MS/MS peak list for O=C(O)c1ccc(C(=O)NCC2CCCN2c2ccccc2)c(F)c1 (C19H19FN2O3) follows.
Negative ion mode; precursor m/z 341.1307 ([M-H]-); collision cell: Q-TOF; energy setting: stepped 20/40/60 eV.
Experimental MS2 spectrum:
>30%	89.0280 117.0224 [C7H3NO-] 277.1355 297.1414 [C18H18FN2O-] 341.1316 [C19H18FN2O3-]
5-30%	88.0200 131.0377 [C8H5NO-]
<5%	92.0516 118.0654 [C8H8N-]
CCS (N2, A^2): 194.9
